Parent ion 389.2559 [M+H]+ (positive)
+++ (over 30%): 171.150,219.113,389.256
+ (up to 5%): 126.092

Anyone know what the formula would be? C21H32N4O3. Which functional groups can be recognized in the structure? amide; methoxy; aniline nitrogen; urea; benzene ring; piperidine; pyrrolidine. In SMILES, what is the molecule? c1(OC)ccccc1N1CCC(NC(=O)N2CCC(CC(=O)N(C)C)CC2)C1. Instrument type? Bruker timsTOF Pro 2. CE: 20 eV. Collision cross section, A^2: 196.2.
